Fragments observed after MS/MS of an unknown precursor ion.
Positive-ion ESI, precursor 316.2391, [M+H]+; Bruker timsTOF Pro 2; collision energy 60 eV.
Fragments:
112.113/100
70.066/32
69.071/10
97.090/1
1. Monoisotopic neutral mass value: 315.2311
2. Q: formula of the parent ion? C19H30N3O+
3. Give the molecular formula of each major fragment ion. 112.113 C7H14N+; 70.066 C4H8N+; 69.071 C5H9+
4. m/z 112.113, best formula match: C7H14N+
5. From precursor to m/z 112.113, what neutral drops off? C12H16N2O
6. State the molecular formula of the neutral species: C19H29N3O
7. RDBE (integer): 7
8. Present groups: amide, tertiary amine, pyridine, piperidine
9. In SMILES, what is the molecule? CC1CCN(CC(=O)N2CCC(Cc3cccnc3)CC2)CC1
